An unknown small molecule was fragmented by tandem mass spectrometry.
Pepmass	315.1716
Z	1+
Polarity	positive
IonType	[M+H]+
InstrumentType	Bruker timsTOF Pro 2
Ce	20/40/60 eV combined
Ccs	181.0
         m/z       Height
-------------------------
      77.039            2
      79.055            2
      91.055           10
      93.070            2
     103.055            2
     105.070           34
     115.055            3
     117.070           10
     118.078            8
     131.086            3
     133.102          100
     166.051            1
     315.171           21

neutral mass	314.1630
precursor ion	C18H23N2O3+
fragments	133.102 C10H13+; 118.078 C9H10+; 117.070 C9H9+; 105.070 C8H9+; 91.055 C7H7+
diagnostic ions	91.055 = benzyl/tropylium; 77.039 = phenyl
formula	C18H22N2O3
rdbe	9
groups	amide; benzene ring
smiles	CC(C)c1ccc(CNC(=O)c2ncoc2C2CCCO2)cc1
name	5-(oxolan-2-yl)-N-{[4-(propan-2-yl)phenyl]methyl}-1,3-oxazole-4-carboxamide
